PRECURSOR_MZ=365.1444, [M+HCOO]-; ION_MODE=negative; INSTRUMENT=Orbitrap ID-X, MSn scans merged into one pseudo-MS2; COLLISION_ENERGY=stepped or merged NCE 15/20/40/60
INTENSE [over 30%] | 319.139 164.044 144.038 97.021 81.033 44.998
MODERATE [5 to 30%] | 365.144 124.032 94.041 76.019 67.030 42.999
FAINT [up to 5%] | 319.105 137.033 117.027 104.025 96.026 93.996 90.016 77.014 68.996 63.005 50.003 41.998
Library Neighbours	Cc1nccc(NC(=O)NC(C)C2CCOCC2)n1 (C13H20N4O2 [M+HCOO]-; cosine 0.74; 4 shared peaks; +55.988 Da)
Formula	C13H19F3N4O2
Fragments	319.139 C13H18F3N4O2-, 164.044 C5H5F3N3-, 144.038 C5H4F2N3-, 124.032 C5H3FN3-, 94.041 C4H4N3-, 81.033 C3H3N3-, 67.030 C3H3N2-, 42.999 C2F-
Neutral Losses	CH2O2 (formic acid from the adduct) to 319.139
Smiles	C1COC(C)(C)CC1NC(=O)Nc1cnn(CC(F)(F)F)c1
